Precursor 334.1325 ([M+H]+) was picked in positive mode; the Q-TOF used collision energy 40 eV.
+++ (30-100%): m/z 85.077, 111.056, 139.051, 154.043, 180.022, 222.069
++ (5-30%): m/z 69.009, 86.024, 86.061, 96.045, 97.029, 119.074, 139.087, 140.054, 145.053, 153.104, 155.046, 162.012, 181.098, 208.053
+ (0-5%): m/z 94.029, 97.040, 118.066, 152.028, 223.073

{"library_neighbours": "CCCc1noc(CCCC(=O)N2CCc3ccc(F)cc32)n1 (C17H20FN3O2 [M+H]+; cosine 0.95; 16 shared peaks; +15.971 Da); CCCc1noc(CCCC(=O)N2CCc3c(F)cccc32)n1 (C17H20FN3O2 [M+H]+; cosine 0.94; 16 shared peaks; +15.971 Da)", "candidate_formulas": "C17H20ClN3O2 (+2.5 ppm), C15H24FNO2S2 (+5.9 ppm), C10H17ClFN9O (+7.1 ppm); 59 CHNOPSFCl formulas within 10 ppm", "formula": "C17H20ClN3O2", "fragments": "154.043 C8H9ClN+; 111.056 C5H7N2O+; 85.077 C4H9N2+", "smiles": "CCCc1noc(CCCC(=O)N2CCc3ccc(Cl)cc32)n1", "name": "1-(6-chloro-2,3-dihydro-1H-indol-1-yl)-4-(3-propyl-1,2,4-oxadiazol-5-yl)butan-1-one"}
